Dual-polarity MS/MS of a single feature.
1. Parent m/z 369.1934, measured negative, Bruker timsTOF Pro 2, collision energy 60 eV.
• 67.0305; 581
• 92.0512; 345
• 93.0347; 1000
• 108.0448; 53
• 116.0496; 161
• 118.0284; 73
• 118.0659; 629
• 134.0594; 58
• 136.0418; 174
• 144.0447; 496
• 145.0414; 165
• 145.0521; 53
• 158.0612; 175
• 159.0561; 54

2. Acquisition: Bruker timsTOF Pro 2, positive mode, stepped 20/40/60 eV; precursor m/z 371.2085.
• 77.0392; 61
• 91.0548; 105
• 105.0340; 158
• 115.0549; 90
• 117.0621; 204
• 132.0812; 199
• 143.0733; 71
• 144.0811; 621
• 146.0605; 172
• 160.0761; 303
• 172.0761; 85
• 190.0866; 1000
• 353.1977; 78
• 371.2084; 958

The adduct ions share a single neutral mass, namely 370.2007 from 369.1934 as [M-H]-; 370.2012 from 371.2085 as [M+H]+.
formula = C20H26N4O3
fragments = from the [M+H]+ precursor, 190.0866 C11H12NO2+; 160.0761 C10H10NO+; 146.0605 C9H8NO+; 144.0811 C10H10N+; 132.0812 C9H10N+
smiles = O=C(NC1CC(Cn2cccn2)CC1O)c1ccccc1N1CCOCC1
